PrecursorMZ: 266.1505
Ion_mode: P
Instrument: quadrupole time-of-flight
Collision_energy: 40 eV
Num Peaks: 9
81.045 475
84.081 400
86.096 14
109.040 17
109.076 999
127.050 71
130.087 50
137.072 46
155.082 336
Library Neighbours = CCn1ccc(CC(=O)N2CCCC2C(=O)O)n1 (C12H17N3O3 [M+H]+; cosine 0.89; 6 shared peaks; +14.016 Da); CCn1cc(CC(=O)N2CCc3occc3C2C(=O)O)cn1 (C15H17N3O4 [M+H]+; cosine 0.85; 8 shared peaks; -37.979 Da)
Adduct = [M+H]+
Candidate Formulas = C13H19N3O3 (+2.2 ppm), C11H24NO4P (-4.0 ppm), C13H19F4N (-8.1 ppm), C13H22ClF2N (+8.8 ppm); 10 CHNOPSFCl formulas within 10 ppm
Formula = C13H19N3O3
Diagnostic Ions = 84.081 = tetrahydropyridinium (piperidine type)
Smiles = CCn1cc(CC(=O)N2CCCCC2C(=O)O)cn1
